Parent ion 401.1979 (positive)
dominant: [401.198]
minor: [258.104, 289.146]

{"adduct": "[M+H]+", "formula": "C21H25FN4O3", "smiles": "COc1ccc(-c2ncnc(N3CC(N(C)C(=O)C4CCCCO4)C3)c2F)cc1", "instrument": "Orbitrap ID-X", "collision_energy": "20% (normalized)"}
